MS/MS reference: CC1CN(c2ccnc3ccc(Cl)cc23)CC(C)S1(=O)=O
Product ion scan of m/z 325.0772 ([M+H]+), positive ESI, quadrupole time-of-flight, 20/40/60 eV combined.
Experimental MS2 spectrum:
129.059 (2), 155.065 (3), 156.072 (6), 163.019 (4), 164.027 (4), 177.035 (14), 178.032 (5), 179.037 (3), 190.042 (7), 191.039 (14), 192.057 (15), 203.038 (7), 217.054 (6), 219.069 (11), 261.116 (4), 325.079 (100)
Collision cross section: 171.9
